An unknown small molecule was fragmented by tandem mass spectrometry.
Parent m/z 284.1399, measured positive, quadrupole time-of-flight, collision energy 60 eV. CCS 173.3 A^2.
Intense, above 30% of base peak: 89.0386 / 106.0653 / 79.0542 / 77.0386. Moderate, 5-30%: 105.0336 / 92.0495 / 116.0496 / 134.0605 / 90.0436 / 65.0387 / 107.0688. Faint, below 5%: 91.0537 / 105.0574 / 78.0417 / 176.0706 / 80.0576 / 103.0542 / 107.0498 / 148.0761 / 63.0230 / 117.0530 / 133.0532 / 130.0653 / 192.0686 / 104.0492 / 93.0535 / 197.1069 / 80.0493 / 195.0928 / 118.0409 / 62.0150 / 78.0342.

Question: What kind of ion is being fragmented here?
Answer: [M+H]+
Question: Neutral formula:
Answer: C16H17N3O2
Question: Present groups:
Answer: amide, benzene ring, pyridine
Question: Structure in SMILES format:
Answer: CC(=O)NCc1ccc(C(=O)Nc2ccc(C)cn2)cc1
